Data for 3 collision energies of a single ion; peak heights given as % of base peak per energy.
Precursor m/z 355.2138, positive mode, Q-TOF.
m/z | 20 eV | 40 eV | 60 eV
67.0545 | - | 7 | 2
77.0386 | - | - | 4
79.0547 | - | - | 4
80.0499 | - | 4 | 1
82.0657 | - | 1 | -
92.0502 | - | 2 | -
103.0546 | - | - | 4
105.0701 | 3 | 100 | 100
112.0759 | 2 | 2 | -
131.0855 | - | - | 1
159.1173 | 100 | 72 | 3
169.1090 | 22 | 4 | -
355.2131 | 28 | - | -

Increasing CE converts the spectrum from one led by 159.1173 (C12H15+) to one led by 105.0701 (C8H9+).
Which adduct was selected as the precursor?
[M+H]+
Dominant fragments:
169.1090 C7H13N4O+, 159.1173 C12H15+, 105.0701 C8H9+
What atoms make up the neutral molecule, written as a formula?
C20H26N4O2
Any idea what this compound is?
4-[(3S,4S)-4-methoxy-1-[1-(3-methylphenyl)cyclopentanecarbonyl]pyrrolidin-3-yl]-1H-1,2,3-triazole
Proposed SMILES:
c1(C)cccc(C2(C(=O)N3CC(OC)C(c4c[nH]nn4)C3)CCCC2)c1
